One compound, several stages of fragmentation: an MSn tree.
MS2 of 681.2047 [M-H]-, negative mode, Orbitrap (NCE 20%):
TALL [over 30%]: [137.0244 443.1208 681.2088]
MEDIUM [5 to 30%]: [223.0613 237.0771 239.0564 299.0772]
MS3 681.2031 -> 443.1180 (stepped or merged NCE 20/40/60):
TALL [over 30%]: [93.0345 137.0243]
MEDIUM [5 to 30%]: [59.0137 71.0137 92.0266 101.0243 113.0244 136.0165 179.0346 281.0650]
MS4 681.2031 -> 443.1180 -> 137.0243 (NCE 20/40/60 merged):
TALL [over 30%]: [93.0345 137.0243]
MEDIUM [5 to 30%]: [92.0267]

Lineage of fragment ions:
C31H37O17- -(C12H14O5)-> C19H23O12- -(C12H18O9)-> C7H5O3-
Molecular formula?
C31H38O17
Is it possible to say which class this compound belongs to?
Hydroxycinnamic acids and derivatives
Identified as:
Tenuifoliside A
Enter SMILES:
COc1cc(C=CC(=O)OC2C(O)C(CO)OC2(CO)OC2OC(COC(=O)c3ccc(O)cc3)C(O)C(O)C2O)cc(OC)c1OC
What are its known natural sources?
Polygala tenuifolia, Polygala sibirica
